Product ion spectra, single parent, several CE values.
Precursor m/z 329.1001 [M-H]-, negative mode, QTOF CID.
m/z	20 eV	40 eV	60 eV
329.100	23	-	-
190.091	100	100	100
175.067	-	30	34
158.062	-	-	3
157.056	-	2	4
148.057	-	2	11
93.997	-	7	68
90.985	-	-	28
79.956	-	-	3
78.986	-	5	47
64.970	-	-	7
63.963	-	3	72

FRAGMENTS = 190.091 C8H16NO2S-; 175.067 C7H13NO2S-; 148.057 C6H12O2S-; 93.997 CH4NO2S-; 90.985 C2H3O2S-; 78.986 CH3O2S-; 63.963 O2S-
FORMULA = C14H22N2O3S2
SMILES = CC1CCC(NS(=O)(=O)CC(=O)NCc2cccs2)CC1
